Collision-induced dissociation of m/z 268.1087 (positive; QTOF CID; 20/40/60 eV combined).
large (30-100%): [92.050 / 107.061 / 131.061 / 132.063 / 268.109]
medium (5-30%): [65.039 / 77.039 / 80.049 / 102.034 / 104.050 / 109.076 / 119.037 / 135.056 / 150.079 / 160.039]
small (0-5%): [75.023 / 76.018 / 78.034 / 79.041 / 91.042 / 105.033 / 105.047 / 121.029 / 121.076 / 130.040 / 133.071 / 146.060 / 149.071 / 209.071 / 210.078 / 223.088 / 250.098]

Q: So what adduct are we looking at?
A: [M+H]+
Q: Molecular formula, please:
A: C15H13N3O2
Q: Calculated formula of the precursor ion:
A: C15H14N3O2+
Q: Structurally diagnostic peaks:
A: 77.039 = phenyl
Q: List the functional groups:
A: amide, nitrile, benzene ring, pyridine
Q: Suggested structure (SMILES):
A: N#Cc1ccccc1OCC(=O)NCc1ccccn1
